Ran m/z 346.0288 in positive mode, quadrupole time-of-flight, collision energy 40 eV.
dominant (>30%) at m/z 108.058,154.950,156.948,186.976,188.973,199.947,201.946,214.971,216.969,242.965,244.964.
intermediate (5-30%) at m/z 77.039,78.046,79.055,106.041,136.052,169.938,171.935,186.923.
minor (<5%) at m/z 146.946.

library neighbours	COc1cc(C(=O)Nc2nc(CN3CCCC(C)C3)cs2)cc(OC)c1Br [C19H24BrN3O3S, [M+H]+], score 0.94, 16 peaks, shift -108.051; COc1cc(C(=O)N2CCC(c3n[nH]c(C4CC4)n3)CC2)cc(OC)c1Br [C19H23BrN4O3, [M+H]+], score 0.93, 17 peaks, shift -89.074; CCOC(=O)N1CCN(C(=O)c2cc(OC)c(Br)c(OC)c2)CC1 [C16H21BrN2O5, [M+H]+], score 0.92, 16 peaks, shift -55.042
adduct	[M+H]+
formula	C13H16BrNO5
fragments	242.965 C9H8BrO3+, 214.971 C8H8BrO2+, 108.058 C7H8O+
smiles	COc1cc(C(=O)NCC(C)C(=O)O)cc(OC)c1Br
name	3-[(4-bromo-3,5-dimethoxyphenyl)formamido]-2-methylpropanoic acid
